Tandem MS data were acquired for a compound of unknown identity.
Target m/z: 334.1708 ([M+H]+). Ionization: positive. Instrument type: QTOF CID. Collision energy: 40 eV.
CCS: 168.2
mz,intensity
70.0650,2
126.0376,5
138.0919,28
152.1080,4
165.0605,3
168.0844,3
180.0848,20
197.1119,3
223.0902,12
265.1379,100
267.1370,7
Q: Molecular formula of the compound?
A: C16H23N5OS
Q: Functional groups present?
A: amide; piperidine; thiazole
Q: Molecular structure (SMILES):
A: Cc1nc(C2CCCN(C(=O)CCCn3cncn3)C2)sc1C
